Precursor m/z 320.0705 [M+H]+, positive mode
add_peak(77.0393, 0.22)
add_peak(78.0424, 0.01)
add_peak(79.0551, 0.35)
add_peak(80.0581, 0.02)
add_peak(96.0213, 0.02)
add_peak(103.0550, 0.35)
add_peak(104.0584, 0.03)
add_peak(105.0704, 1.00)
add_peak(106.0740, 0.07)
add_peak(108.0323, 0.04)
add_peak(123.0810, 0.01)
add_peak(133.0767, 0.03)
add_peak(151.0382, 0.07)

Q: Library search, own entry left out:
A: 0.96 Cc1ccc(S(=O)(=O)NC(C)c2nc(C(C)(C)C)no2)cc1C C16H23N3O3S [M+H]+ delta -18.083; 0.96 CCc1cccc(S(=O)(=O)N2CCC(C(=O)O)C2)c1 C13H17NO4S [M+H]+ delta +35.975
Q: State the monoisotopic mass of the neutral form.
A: 319.0627
Q: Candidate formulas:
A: C14H13N3O4S (+1.7 ppm), C11H17N3O4S2 (-8.9 ppm), C9H11F2N7O2S (-9.6 ppm); 70 CHNOPSFCl formulas within 10 ppm
Q: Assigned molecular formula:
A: C14H13N3O4S
Q: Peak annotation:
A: 108.0323 C5H4N2O+, 105.0704 C8H9+, 103.0550 C8H7+, 79.0551 C6H7+, 77.0393 C6H5+
Q: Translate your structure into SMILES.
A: CCc1cccc(S(=O)(=O)Nc2nnc(-c3ccco3)o2)c1
Q: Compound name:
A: 3-ethyl-N-[5-(furan-2-yl)-1,3,4-oxadiazol-2-yl]benzene-1-sulfonamide
Q: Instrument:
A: Bruker timsTOF Pro 2
Q: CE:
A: 40 eV
Q: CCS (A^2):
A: 172.6
